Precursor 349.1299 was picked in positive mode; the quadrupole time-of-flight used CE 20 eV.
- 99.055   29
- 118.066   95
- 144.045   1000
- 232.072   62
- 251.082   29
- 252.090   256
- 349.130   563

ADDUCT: [M+H]+
CANDIDATE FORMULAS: C19H16N4O3 (+1.1 ppm), C12H22F2O9 (-1.6 ppm), C18H20O7 (+4.9 ppm), C19H16F4N2 (-6.7 ppm); 89 CHNOPSFCl formulas within 10 ppm
FORMULA: C19H16N4O3
FRAGMENTS: 252.090 C15H12N2O2+, 232.072 C11H10N3O3+, 144.045 C9H6NO+, 118.066 C8H8N+
SMILES: n1nc(C)oc1COc1ccc(NC(=O)c2ccc3cc[nH]c3c2)cc1
